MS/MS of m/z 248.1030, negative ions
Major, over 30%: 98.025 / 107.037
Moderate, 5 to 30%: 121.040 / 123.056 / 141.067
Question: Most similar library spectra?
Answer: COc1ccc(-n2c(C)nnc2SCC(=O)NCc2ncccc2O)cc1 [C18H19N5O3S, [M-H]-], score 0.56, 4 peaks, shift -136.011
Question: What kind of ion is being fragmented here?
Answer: [M-H]-
Question: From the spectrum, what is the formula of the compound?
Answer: C12H15N3O3
Question: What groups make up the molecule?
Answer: amide; lactam; pyridine
Question: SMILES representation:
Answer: CN1CC(C(=O)NCc2ncccc2O)CC1=O
Question: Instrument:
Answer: Bruker timsTOF Pro 2
Question: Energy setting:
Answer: 60 eV
Question: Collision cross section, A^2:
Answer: 170.3
